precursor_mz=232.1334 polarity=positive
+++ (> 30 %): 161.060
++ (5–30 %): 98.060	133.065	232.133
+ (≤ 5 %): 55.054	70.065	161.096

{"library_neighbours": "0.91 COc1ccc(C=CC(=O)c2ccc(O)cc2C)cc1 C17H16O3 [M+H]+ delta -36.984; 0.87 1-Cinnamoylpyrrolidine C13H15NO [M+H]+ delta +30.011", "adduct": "[M+H]+", "neutral_mass": "231.1259", "formula": "C14H17NO2", "class": "Phenylpropanoids and polyketides / Cinnamic acids and derivatives", "groups": "amide, methoxy, benzene ring, pyrrolidine", "smiles": "C(=CC(=O)N1CCCC1)c1ccc(OC)cc1", "name": "Piperlotine A", "reported_from": "Piper sarmentosum, Piper lolot", "instrument": "Orbitrap ID-X", "collision_energy": "NCE 30%"}
